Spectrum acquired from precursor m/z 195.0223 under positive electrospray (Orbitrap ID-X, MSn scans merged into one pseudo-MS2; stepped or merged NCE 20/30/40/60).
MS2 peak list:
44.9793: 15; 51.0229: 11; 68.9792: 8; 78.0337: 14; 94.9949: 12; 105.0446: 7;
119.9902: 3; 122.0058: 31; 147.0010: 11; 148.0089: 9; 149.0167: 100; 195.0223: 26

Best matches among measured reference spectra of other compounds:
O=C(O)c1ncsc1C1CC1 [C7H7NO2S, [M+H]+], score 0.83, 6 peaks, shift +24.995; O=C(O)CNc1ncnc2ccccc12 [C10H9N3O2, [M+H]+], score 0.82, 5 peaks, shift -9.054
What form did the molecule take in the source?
[M+H]+
Monoisotopic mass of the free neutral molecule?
194.0150
Neutral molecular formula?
C8H6N2O2S
Neutral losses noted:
CH2O2 (formic acid (or H2O + CO)) to 149.0167
Tentative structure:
Cc1csc2c(C(=O)O)ncnc12
